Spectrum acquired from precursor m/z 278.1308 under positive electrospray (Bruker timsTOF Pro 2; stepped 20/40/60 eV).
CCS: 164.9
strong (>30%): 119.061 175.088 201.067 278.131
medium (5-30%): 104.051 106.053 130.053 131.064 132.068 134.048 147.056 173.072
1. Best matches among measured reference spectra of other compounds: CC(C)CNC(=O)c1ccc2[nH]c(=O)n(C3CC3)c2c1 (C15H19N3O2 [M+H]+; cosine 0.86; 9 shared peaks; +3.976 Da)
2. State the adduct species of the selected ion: [M+H]+
3. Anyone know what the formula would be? C14H16FN3O2
4. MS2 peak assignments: 201.067 C11H9N2O2+; 119.061 C7H7N2+; 104.051 C4H7FNO+
5. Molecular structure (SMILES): O=C(NCCCF)c1ccc2[nH]c(=O)n(C3CC3)c2c1
